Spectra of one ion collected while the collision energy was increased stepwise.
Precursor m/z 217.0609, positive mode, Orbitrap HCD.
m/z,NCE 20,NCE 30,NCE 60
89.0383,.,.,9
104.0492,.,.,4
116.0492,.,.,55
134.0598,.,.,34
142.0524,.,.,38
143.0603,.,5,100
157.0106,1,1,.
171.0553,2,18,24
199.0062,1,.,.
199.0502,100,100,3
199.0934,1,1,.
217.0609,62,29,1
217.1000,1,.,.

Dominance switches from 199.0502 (C11H7N2O2+) to 143.0603 (C9H7N2+) across the collision energy range.
adduct: [M+H]+
fragments: 199.0502 C11H7N2O2+; 171.0553 C10H7N2O+; 143.0603 C9H7N2+; 142.0524 C9H6N2+
formula: C11H8N2O3
smiles: C(=O)(O)c1ccc(-c2cccnc2)[nH]c1=O
